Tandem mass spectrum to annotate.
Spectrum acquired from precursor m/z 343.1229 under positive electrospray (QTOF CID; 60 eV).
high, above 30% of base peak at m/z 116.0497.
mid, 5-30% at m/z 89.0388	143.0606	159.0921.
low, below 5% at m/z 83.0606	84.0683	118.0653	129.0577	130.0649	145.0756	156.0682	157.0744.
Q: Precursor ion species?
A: [M+H]+
Q: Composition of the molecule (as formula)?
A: C17H18N4O2S
Q: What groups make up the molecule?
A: tertiary amine, nitrile, sulfonamide, benzene ring, pyridine, piperazine
Q: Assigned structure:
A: c1(S(=O)(=O)N2CCN(Cc3ccccc3C#N)CC2)cccnc1
